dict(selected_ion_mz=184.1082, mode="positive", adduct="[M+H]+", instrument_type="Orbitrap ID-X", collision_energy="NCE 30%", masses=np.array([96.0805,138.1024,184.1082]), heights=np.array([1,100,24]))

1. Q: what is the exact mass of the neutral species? 183.1008
2. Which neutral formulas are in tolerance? C8H13N3O2 (+0.8 ppm)
3. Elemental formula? C8H13N3O2
4. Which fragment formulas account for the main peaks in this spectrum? 138.1024 C7H12N3+
5. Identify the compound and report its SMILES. CC(C)c1nc(CC(=O)O)n(C)n1
